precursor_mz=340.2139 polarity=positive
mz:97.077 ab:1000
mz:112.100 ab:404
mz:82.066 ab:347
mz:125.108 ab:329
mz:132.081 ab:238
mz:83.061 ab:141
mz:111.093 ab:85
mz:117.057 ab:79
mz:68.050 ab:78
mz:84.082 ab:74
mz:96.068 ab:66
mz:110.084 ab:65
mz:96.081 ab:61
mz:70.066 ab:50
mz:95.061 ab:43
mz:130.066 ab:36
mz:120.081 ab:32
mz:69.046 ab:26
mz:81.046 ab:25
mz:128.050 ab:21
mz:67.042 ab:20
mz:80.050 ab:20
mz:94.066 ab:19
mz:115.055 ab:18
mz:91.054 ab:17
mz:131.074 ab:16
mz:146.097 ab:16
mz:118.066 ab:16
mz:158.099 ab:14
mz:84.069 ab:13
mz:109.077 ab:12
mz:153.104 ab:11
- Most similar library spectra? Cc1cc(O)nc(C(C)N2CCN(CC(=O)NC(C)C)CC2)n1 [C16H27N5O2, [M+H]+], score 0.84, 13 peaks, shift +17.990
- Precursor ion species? [M+H]+
- Neutral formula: C19H25N5O
- What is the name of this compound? 1-(2,3-dihydro-1H-indol-1-yl)-2-{4-[2-(1H-imidazol-1-yl)ethyl]piperazin-1-yl}ethan-1-one
- Give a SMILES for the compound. O=C(CN1CCN(CCn2ccnc2)CC1)N1CCc2ccccc21
- Instrument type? Bruker timsTOF Pro 2
- CE: 60 eV
- Collision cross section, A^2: 258.8
